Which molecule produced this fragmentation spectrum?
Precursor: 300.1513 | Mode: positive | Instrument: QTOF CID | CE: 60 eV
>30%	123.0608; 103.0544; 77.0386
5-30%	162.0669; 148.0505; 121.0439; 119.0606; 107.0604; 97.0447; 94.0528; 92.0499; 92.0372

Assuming [M+H]+, what neutral mass results? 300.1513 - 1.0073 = 299.1440 Da.
Accurate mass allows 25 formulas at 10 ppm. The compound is C17H18FN3O (+2.1 ppm, 10 rings plus double bonds).
Proposed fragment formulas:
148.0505 C7H6N3O+, loss of C10H13F
123.0608 C8H8F+, loss of C9H11N3O
119.0606 C7H7N2+, loss of C10H12FNO
103.0544 C8H7+, loss of C9H12FN3O
77.0386 C6H5+, loss of C11H14FN3O; phenyl
Bond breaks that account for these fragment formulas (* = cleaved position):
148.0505 *CN(C)C(=O)c1cncnc1*
123.0608 *Cc1ccc(F)cc1C
119.0606 *c1cncnc1C1CC1
103.0544 *Cc1ccc(*)cc1C
Match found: C17H18FN3O / Cc1cc(F)ccc1CN(C)C(=O)c1cncnc1C1CC1
